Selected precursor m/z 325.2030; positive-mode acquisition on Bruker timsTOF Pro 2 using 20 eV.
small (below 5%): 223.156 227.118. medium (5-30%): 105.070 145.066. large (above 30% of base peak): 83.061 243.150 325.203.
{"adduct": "[M+H]+", "formula": "C19H24N4O", "groups": "amide, tertiary amine, benzene ring, piperazine, imidazole", "smiles": "CN1CCN(C(=O)c2ccc3c(c2)CCC3)CC1c1nccn1C"}
